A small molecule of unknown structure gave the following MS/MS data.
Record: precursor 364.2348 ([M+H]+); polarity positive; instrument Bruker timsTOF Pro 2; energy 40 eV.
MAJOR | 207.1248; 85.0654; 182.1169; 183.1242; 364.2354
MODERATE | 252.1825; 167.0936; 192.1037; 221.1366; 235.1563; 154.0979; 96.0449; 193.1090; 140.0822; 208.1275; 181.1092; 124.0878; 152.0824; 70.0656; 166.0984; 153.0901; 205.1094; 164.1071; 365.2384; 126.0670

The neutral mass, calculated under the [M+H]+ assumption, is 364.2348 - 1.0073 = 363.2275 Da.
Formula: C18H29N5O3, +1.3 ppm, RDBE 7 (one of 19 candidates at 10 ppm).
Observed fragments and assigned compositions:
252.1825 C12H22N5O+, loss of C6H8O2
235.1563 C12H19N4O+, loss of C6H11NO2
207.1248 C10H15N4O+, loss of C8H15NO2
192.1037 C11H14NO2+, loss of C7H16N4O
183.1242 C8H15N4O+, loss of C10H15NO2
182.1169 C10H16NO2+, loss of C8H14N4O
167.0936 C7H11N4O+, loss of C11H19NO2
154.0979 C7H12N3O+, loss of C11H18N2O2
85.0654 C5H9O+, loss of C13H21N5O2
Spectrum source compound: CN(C)c1nc(CN(C)C2CCN(C(=O)C3CCC(C)O3)C2)cc(=O)[nH]1, C18H29N5O3.
Similar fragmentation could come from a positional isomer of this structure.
